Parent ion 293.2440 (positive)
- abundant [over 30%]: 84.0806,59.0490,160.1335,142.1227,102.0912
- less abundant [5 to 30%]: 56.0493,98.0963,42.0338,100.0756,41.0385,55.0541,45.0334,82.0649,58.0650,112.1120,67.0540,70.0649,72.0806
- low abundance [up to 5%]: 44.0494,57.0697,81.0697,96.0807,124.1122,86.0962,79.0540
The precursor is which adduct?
[M+H]+
Formulas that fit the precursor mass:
C14H32N2O4 (+1.8 ppm), C15H28N6 (-2.8 ppm), C17H31F3 (-3.6 ppm)
Suggest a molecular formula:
C14H32N2O4
Write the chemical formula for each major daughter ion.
160.1335 C8H18NO2+, 142.1227 C8H16NO+, 102.0912 C5H12NO+, 84.0806 C5H10N+, 59.0490 C3H7O+
Which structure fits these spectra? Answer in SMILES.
CC(O)CN(CCN(CC(C)O)CC(C)O)CC(C)O
Instrument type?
Orbitrap ID-X
Which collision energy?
60% (normalized)
